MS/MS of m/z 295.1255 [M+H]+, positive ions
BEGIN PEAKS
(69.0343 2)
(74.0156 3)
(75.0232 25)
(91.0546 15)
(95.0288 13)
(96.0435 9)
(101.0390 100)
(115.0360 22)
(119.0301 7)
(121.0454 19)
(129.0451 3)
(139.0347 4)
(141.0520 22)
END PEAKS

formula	C15H16F2N2O2
precursor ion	C15H17F2N2O2+
diagnostic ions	91.0546 = benzyl/tropylium
groups	amide, benzene ring, aryl fluoride
smiles	CCc1noc(C)c1C(=O)NC(C)c1ccc(F)c(F)c1
instrument	Bruker timsTOF Pro 2
collision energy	60 eV
ccs	170.5
